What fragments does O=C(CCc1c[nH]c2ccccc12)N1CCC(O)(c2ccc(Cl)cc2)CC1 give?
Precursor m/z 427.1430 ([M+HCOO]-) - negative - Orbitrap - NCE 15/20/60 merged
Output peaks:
- over 30%: 44.9976,58.0291,381.1358
- 5 to 30%: 41.9979,116.0496,187.0861
